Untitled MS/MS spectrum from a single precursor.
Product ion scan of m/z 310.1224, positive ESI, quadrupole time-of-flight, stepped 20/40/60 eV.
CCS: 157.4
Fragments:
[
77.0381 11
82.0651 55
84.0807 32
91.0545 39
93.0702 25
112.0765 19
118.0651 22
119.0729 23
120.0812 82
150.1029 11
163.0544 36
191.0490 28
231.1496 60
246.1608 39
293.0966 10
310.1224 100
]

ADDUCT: [M+H-CH3OH]+
FORMULA: C15H23N3O4S
SMILES: COCc1ccc(CNC(=O)C2CCN(S(N)(=O)=O)CC2)cc1
NAME: N-{[4-(methoxymethyl)phenyl]methyl}-1-sulfamoylpiperidine-4-carboxamide
